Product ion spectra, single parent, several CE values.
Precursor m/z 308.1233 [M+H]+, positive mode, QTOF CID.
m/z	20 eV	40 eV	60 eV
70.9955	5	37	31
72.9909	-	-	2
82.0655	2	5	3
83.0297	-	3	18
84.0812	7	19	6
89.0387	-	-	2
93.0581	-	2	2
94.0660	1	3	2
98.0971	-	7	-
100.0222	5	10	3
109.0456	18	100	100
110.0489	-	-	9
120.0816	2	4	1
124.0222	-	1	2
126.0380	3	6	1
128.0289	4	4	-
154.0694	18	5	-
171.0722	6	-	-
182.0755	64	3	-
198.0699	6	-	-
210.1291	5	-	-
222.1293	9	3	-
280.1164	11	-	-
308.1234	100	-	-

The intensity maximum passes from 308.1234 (C15H19FN3OS+) at low energy to 109.0456 (C7H6F+) at high energy.
Question: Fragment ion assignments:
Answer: 109.0456 C7H6F+, 84.0812 C5H10N+
Question: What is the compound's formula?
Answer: C15H18FN3OS
Question: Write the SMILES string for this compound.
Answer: Fc1ccccc1COC1CCN(Cc2csnn2)CC1
